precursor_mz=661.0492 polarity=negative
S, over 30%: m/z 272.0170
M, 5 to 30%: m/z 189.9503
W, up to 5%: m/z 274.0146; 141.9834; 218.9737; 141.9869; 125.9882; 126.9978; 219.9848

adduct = [2M-H]-
formula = C13H14ClNO5S
smiles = C(=O)(O)COc1ccc(S(=O)(=O)N(C)CC#CC)cc1Cl
instrument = Bruker timsTOF Pro 2
collision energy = 60 eV
ccs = 236.0
